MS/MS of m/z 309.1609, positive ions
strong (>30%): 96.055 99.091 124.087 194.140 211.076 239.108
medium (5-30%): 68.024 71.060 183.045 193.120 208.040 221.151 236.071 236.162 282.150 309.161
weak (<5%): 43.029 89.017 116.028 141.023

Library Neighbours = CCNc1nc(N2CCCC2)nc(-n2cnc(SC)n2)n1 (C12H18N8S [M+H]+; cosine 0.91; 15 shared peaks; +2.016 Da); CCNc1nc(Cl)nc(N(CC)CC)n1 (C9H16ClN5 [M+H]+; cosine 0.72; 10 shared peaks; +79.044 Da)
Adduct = [M+H]+
Formula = C12H20N8S
Fragments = 208.040 C6H6N7S+, 194.140 C9H16N5+, 68.024 C2H2N3+
Name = N2,N2,N4-TRIETHYL-6-[3-(METHYLSULFANYL)-1H-1,2,4-TRIAZOL-1-YL]-1,3,5-TRIAZINE-2,4-DIAMINE
Smiles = CCNc1nc(N(CC)CC)nc(-n2cnc(SC)n2)n1
Instrument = Orbitrap ID-X
Collision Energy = NCE 45
